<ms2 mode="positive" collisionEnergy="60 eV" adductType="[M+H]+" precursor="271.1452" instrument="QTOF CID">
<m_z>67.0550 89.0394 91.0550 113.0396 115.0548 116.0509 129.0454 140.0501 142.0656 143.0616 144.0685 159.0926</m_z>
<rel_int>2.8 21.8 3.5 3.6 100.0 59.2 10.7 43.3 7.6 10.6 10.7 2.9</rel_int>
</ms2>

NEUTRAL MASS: 270.1368
FORMULA: C16H18N2O2
RDBE: 9
GROUPS: amide; nitrile; benzene ring
SMILES: N#Cc1cccc(C2(NC(=O)CCC3CCO3)CC2)c1
